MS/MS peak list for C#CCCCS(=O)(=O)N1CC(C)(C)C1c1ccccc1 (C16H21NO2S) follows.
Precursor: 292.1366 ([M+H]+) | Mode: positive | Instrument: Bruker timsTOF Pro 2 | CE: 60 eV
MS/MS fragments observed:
77.0392 (162, C6H5+), 91.0548 (999, C7H7+), 103.0546 (109, C8H7+), 105.0703 (138), 115.0547 (592, C9H7+), 118.0652 (125, C8H8N+), 127.0545 (137, C10H7+), 128.0624 (430, C10H8+), 129.0698 (227, C10H9+), 141.0701 (427, C11H9+), 152.0622 (171), 153.0701 (378), 155.0851 (163), 165.0701 (182), 167.0856 (151)
CCS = 166.4
